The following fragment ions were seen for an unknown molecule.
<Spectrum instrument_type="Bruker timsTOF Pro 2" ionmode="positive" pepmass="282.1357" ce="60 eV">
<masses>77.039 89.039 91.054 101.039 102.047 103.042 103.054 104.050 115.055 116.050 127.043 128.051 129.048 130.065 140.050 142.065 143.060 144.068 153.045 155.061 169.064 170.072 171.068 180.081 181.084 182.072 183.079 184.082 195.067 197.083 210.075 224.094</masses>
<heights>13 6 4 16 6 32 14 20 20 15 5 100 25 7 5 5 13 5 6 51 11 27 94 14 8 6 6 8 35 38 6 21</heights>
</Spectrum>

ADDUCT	[M+H]+
FORMULA	C15H15N5O
SMILES	OC1CCN(c2cc(-c3ccccc3)nc3ncnn23)C1
